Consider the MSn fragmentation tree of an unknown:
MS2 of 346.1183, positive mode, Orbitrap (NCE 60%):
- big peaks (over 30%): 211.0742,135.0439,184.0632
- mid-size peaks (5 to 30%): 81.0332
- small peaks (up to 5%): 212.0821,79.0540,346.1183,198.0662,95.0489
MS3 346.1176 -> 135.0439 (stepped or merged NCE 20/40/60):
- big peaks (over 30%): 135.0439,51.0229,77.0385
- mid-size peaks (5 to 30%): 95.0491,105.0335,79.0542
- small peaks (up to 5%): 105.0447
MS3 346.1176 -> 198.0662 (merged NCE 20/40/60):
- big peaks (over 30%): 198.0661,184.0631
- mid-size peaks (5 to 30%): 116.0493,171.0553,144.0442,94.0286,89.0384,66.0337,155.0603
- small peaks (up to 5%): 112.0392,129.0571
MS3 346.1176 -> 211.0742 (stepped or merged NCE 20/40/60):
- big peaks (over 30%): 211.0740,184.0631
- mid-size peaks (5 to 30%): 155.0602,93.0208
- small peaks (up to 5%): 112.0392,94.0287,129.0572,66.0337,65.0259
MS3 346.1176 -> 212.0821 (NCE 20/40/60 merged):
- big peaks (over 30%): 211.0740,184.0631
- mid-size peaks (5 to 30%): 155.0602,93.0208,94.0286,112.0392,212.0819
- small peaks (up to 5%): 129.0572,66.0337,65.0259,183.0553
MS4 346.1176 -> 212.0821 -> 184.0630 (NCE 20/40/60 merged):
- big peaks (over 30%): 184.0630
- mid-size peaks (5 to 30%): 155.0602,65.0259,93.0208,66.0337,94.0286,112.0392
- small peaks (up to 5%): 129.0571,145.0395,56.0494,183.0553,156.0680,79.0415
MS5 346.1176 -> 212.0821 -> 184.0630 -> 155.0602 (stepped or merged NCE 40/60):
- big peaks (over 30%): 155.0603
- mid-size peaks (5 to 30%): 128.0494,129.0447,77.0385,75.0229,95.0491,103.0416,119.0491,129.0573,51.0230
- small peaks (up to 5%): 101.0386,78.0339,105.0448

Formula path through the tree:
C20H16N3O3+ -(C12H9N3O)-> C8H7O2+
C20H16N3O3+ -(C6H5N3O)-> C14H11O2+
C20H16N3O3+ -(C8H6O2)-> C12H10N3O+ -(CH2N)-> C11H8N2O+ -(CHO)-> C10H7N2+
Adduct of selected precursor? [M+H]+. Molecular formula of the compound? C20H15N3O3. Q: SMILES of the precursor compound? c1cc2c(cc1CNc1ccc(-c3nc4ncccc4o3)cc1)OCO2. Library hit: N-(1,3-benzodioxol-5-ylmethyl)-4-([1,3]oxazolo[4,5-b]pyridin-2-yl)aniline.
